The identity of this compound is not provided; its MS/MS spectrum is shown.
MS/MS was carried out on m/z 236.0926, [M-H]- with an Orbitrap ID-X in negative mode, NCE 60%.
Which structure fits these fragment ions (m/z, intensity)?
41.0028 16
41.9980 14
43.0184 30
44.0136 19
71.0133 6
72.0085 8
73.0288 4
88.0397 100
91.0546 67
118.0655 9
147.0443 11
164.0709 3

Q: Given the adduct [M-H]-, what is the neutral mass? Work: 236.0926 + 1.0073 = 237.0999 Da.
With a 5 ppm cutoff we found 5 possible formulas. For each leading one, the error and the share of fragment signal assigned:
C10H17F2NOS -0.1 ppm, 51%
C12H15NO4 -1.0 ppm, 100%
C7H16ClN5O2 +2.6 ppm, 74%
C6H16N5O3P +3.4 ppm, 100%
Fragment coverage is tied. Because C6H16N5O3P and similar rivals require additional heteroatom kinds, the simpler C12H15NO4 is chosen (-1.0 ppm; RDBE 6).
Taking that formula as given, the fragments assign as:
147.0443 C9H7O2-, loss of C3H7NO2
118.0655 C8H8N-, loss of C4H6O4
91.0546 C7H7-, loss of C5H7NO4
88.0397 C3H6NO2-, loss of C9H8O2
72.0085 C2H2NO2-, loss of C10H12O2
44.0136 CH2NO-, loss of C11H12O3
43.0184 C2H3O-, loss of C10H11NO3
41.9980 CNO-, loss of C11H14O3; cyanate
41.0028 C2HO-, loss of C10H13NO3
How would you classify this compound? Organic acids and derivatives > Carboxylic acids and derivatives
Conclusion: N-lactoyl-phenylalanine, C12H15NO4, c1cccc(CC(NC(=O)C(C)O)C(=O)O)c1.
